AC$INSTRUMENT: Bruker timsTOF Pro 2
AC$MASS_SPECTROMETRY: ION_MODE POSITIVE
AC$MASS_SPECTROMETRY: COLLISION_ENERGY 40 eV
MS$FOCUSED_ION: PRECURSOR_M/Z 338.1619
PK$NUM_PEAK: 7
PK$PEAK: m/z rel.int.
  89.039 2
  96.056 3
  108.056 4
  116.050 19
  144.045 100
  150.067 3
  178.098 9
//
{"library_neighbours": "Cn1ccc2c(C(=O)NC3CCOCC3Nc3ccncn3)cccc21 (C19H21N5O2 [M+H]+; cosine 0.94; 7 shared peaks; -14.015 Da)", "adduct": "[M+H]+", "neutral_mass": "337.1539", "candidate_formulas": "C18H19N5O2 (+2.2 ppm), C10H23F4N5OS (-3.9 ppm), C10H24ClN9S (-5.2 ppm), C13H17F2N9 (-8.5 ppm), C12H24ClN5O4 (+8.7 ppm); 37 CHNOPSFCl formulas within 10 ppm", "formula": "C18H19N5O2", "groups": "amide; pyridine; pyrimidine", "smiles": "c1cccc2cc(C(=O)NC3CCOCC3Nc3ccncn3)cn12"}
